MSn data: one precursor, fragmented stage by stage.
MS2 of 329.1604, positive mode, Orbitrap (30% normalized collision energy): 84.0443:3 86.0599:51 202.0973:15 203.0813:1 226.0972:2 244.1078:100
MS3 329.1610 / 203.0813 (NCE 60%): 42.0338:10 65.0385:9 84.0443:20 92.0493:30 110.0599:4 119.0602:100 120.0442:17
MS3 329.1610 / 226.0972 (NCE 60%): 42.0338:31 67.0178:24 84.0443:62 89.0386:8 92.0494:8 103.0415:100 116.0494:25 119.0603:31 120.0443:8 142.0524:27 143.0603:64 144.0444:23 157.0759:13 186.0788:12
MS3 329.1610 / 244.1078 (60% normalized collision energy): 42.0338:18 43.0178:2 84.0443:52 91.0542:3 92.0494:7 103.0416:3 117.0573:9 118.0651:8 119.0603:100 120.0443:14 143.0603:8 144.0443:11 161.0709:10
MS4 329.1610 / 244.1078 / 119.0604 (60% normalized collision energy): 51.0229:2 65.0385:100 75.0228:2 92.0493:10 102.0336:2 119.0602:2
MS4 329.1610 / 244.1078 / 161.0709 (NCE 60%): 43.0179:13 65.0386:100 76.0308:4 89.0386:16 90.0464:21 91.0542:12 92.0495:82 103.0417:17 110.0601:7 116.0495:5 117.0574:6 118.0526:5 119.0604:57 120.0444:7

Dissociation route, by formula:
C17H21N4O3+, minus C6H10N2O gives C11H11N2O2+
C17H21N4O3+, minus C4H9NO2 gives C13H12N3O+
C17H21N4O3+, minus C4H7NO gives C13H14N3O2+, minus C4H5NO gives C9H9N2O+
adduct: [M+H]+
formula: C17H20N4O3
smiles: C1OCCNC1CC(=O)Nc1ccc(-c2nc(=O)cc(C)[nH]2)cc1
